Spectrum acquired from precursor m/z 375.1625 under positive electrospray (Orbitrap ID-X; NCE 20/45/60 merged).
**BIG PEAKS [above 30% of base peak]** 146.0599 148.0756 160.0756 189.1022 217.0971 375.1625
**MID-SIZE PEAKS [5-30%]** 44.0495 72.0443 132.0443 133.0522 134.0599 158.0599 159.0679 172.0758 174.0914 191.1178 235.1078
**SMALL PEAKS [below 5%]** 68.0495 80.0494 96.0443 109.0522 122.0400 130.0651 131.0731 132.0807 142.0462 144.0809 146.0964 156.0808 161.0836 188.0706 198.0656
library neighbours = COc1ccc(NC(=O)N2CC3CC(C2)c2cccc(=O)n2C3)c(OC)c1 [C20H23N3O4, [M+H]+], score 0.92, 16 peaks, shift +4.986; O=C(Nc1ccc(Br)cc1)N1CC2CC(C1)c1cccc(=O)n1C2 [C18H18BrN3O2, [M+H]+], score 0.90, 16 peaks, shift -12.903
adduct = [M+H]+
candidate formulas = C12H28FN4O4PS (-0.2 ppm), C19H20F2N4O2 (-0.6 ppm), C24H23ClN2 (+0.7 ppm), C18H27FO5S (-2.9 ppm); 50 CHNOPSFCl formulas within 5 ppm
formula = C19H20F2N4O2
smiles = O=c1cccc2n1CC1CC2CN(C(=O)NC(C)c2c(F)cncc2F)C1
